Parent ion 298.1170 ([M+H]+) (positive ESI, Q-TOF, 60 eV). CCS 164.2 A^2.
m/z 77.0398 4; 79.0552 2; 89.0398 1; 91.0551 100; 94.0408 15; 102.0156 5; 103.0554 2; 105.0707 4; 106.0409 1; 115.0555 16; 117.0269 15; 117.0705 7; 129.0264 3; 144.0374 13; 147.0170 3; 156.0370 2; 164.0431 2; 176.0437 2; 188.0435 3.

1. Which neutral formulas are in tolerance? C16H18ClF2N (+0.5 ppm), C14H14F3N3O (+2.8 ppm), C9H21ClN5O2P (-8.1 ppm), C13H16FN3O4 (-9.3 ppm); 33 CHNOPSFCl formulas within 10 ppm
2. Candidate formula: C14H14F3N3O
3. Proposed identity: 3-phenyl-2-{[4-(trifluoromethyl)pyrimidin-2-yl]amino}propan-1-ol
4. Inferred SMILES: OCC(Cc1ccccc1)Nc1nccc(C(F)(F)F)n1
